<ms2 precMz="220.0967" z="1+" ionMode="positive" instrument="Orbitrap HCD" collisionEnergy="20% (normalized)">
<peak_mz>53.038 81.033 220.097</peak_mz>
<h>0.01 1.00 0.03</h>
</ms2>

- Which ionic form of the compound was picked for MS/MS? [M+H]+
- what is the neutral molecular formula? C12H13NO3
- Which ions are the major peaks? 81.033 C5H5O+
- What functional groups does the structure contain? carboxylic acid; furan
- Connectivity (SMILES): Cc1cc(C(=O)O)c(C)n1Cc1ccco1
- Exam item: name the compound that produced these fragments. 1-(2-furylmethyl)-2,5-dimethyl-1H-pyrrole-3-carboxylic acid
